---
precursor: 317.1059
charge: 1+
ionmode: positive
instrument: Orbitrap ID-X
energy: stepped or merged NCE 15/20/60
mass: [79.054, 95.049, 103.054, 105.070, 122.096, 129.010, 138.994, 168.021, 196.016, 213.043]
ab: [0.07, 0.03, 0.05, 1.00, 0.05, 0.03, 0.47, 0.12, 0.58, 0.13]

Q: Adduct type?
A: [M+H]+
Q: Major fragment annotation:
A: 196.016 C9H7ClNO2+, 138.994 C7H4ClO+, 105.070 C8H9+
Q: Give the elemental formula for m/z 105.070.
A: C8H9+
Q: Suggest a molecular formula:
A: C17H17ClN2O2
Q: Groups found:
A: amide; benzene ring; aryl chloride
Q: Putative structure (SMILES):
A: N(C(=O)CNC(=O)c1cccc(Cl)c1)C(C)c1ccccc1
